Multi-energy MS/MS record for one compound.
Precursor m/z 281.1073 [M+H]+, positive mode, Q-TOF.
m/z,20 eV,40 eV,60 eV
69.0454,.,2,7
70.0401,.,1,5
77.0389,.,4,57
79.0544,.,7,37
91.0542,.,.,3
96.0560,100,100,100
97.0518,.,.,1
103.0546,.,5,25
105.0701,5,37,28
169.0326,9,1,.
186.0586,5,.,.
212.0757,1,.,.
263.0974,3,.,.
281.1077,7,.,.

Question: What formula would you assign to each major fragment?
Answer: 105.0701 C8H9+, 103.0546 C8H7+, 96.0560 C4H6N3+, 77.0389 C6H5+
Question: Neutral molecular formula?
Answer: C12H16N4O2S
Question: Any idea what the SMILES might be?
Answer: Cc1ccc(S(=O)(=O)NC(C)c2nc[nH]n2)cc1C
